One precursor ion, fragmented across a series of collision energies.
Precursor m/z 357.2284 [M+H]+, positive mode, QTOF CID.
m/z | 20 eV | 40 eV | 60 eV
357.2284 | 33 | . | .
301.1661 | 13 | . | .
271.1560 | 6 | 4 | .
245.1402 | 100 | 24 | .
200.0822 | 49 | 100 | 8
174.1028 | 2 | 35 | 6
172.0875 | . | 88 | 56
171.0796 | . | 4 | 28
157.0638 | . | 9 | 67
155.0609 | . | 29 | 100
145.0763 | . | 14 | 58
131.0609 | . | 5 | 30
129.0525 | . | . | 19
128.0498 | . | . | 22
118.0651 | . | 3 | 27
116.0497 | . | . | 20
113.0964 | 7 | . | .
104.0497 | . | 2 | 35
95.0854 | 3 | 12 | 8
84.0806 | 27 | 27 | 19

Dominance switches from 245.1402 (C13H17N4O+) to 155.0609 (C10H7N2+) across the collision energy range.
- What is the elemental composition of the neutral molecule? C20H28N4O2
- Structure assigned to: N-(2,2-dimethyloxan-4-yl)-N-ethyl-3-[(1-methyl-1H-pyrazol-4-yl)amino]benzamide
- 2D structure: C1CC(N(CC)C(=O)c2cccc(Nc3cnn(C)c3)c2)CC(C)(C)O1
